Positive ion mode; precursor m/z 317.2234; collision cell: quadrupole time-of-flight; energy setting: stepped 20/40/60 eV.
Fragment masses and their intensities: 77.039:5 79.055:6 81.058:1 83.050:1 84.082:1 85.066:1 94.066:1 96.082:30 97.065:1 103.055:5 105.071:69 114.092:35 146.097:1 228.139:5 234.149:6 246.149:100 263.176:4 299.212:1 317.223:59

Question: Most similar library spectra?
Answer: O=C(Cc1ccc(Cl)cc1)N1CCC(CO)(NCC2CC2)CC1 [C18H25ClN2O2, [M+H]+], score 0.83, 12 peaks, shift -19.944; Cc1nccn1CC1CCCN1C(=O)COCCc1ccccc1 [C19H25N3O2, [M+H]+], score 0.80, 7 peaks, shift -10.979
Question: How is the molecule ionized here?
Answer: [M+H]+
Question: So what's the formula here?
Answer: C19H28N2O2
Question: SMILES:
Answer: CC(C(=O)N1CCC(CO)(NCC2CC2)CC1)c1ccccc1
